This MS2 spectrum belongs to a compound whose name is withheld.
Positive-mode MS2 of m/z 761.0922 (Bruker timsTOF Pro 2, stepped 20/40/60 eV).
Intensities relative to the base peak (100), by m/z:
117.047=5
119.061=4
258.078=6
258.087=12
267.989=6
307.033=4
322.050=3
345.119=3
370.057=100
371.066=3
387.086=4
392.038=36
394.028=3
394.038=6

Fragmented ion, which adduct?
[2M+Na]+
Based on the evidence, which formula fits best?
C14H10F3N5O2S
Predicted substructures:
aniline nitrogen; sulfonamide; benzene ring; trifluoromethyl
Give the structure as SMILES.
O=S(=O)(Nc1cccc(C(F)(F)F)c1)c1cccc(-n2cnnn2)c1
What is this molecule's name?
3-(1H-1,2,3,4-tetrazol-1-yl)-N-[3-(trifluoromethyl)phenyl]benzene-1-sulfonamide
